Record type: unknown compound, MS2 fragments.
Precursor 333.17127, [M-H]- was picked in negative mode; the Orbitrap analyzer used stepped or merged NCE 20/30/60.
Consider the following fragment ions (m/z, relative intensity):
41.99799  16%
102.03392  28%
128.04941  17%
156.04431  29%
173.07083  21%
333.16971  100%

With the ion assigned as [M-H]-, the free molecule has mass 333.17127 + 1.0073 = 334.1785.
Mass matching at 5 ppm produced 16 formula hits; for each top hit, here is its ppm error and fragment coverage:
C10H20F2N10O -1.2 ppm, 40%
C13H19FN10 +2.2 ppm, 40%
C20H22N4O -2.4 ppm, 100%
C12H24ClFN8 -3.3 ppm, 45%
C17H31FOS2 -4.5 ppm, 26%
Peak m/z 128.04941 is consistent with C9H6N-, a subformula of C20H22N4O but not of C12H24ClFN8.
Best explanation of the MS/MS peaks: C20H22N4O (-2.4 ppm, RDBE 12).
Peak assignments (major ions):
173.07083 C10H9N2O-, loss of C10H12N2
128.04941 C9H6N-, loss of C11H15N3O
102.03392 C7H4N-, loss of C13H17N3O
41.99799 CNO-, loss of C19H21N3; cyanate
It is 3-(4-cyanophenyl)-N-((1-(pyridin-2-yl)pyrrolidin-2-yl)methyl)propanamide, C20H22N4O; SMILES string N1(c2ccccn2)CCCC1CNC(=O)CCc1ccc(C#N)cc1.
A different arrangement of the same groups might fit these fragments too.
